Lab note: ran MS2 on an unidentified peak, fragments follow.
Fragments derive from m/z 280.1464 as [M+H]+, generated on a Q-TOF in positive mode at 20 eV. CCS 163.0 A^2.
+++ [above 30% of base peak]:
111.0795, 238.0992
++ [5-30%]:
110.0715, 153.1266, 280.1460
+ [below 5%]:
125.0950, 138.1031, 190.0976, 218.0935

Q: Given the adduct [M+H]+, what is the neutral mass? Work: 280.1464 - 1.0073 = 279.1391 Da.
14 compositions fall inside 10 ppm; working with C14H18FN3O2 (+2.9 ppm; RDBE 7).
Identify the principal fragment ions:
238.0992 C11H13FN3O2+, loss of propene (C3H6)
218.0935 C11H12N3O2+, loss of C3H7F
110.0715 C5H8N3+, loss of C9H11FO2
Here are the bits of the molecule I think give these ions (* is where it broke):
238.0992 *Oc1cc(F)ccc1OCc1nnc(C)n1C
218.0935 *Oc1cc(*)ccc1OCc1nnc(C)n1C
110.0715 *Cc1nnc(C)n1C
Here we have 3-{[4-fluoro-2-(propan-2-yloxy)phenoxy]methyl}-4,5-dimethyl-4H-1,2,4-triazole, C14H18FN3O2, whose SMILES is Cc1nnc(COc2ccc(F)cc2OC(C)C)n1C.
